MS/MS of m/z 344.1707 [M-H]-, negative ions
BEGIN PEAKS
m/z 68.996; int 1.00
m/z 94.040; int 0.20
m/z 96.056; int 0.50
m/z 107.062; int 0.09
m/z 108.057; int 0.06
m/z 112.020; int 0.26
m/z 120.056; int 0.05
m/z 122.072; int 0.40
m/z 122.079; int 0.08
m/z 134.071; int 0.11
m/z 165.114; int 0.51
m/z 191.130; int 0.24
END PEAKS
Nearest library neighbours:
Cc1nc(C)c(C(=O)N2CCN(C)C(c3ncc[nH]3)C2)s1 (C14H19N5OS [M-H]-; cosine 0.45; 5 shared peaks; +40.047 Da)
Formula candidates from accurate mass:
C10H28FN7OS2 (-0.3 ppm), C15H22F3N5O (+1.0 ppm), C20H27NO2S (+5.0 ppm), C9H25ClFN9O2 (-7.0 ppm), C14H24FN5O4 (-9.4 ppm); 39 CHNOPSFCl formulas within 10 ppm
Molecular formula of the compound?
C15H22F3N5O
Which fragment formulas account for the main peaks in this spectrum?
191.130 C10H15N4-, 165.114 C8H13N4-, 134.071 C7H8N3-, 122.072 C6H8N3-, 107.062 C6H7N2-, 96.056 C4H6N3-, 94.040 C4H4N3-, 68.996 CF3-
Groups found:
urea, piperidine, trifluoromethyl
Predicted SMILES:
CCC(NC(=O)N1CCCC(c2nnc3n2CCC3)C1)C(F)(F)F
Which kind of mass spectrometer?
Bruker timsTOF Pro 2
Energy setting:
60 eV
Collision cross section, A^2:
175.9
